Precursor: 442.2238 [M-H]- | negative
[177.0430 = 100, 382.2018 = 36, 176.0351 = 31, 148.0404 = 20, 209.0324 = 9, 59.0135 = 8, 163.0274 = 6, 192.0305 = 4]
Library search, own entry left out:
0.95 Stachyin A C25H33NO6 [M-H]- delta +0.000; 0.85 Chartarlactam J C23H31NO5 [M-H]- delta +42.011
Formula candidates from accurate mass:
C21H29F4N5O (+0.6 ppm), C25H33NO6 (+0.7 ppm), C15H35Cl2N9O2 (+4.5 ppm); 48 CHNOPSFCl formulas within 5 ppm
What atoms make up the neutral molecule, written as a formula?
C25H33NO6
Annotate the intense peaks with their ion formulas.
382.2018 C23H28NO4-, 177.0430 C9H7NO3-, 176.0351 C9H6NO3-, 163.0274 C8H5NO3-, 148.0404 C8H6NO2-, 59.0135 C2H3O2-
Which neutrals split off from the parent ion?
C2H4O2 (acetic acid) to 382.2018
How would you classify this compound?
Organoheterocyclic compounds > Isoindoles and derivatives > Isoindoles
Please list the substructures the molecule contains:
ester, lactam, phenol, alcohol, benzene ring
SMILES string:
CC(=O)OC1C(O)CC2(C)C(CCC(C)C23Cc2c(O)cc4c(c2O3)CNC4=O)C1(C)C
Q: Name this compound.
Chartarlactam K
Found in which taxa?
Stachybotrys chartarum
Instrument:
Orbitrap ID-X
Which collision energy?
NCE 60%
